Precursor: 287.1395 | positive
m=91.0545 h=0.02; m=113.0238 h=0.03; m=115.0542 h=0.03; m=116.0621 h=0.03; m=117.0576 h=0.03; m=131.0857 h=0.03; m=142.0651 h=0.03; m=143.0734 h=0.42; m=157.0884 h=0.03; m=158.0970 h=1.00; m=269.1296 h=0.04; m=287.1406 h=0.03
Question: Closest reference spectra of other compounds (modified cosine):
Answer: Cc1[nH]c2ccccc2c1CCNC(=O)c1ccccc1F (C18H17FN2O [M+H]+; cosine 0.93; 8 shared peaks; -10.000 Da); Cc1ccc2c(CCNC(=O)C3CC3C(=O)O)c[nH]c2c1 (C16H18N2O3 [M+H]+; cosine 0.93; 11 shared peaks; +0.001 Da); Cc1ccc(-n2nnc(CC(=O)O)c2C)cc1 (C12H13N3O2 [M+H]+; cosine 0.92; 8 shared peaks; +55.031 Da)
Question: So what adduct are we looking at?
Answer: [M+H]+
Question: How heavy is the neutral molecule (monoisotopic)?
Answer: 286.1317
Question: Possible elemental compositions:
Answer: C16H18N2O3 (+1.7 ppm), C14H23O4P (-4.1 ppm), C7H23N6O2PS (-6.5 ppm), C11H24F2N2S2 (-9.3 ppm); 31 CHNOPSFCl formulas within 10 ppm
Question: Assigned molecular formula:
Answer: C16H18N2O3
Question: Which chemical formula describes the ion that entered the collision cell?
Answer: C16H19N2O3+
Question: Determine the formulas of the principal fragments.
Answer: 269.1296 C16H17N2O2+, 158.0970 C11H12N+, 157.0884 C11H11N+, 143.0734 C10H9N+, 142.0651 C10H8N+, 117.0576 C8H7N+, 115.0542 C9H7+
Question: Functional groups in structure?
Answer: carboxylic acid; amide; benzene ring; indole
Question: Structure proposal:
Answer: c1ccc(C)c2c(CCNC(=O)C3CC3C(=O)O)c[nH]c12
Question: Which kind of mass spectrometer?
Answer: Bruker timsTOF Pro 2
Question: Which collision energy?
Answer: 20/40/60 eV combined
Question: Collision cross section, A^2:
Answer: 164.3
